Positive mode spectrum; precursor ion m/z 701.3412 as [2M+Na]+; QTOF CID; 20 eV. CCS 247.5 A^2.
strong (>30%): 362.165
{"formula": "C17H23F2N3O2", "fragments": "362.165 C17H23F2N3NaO2+"}
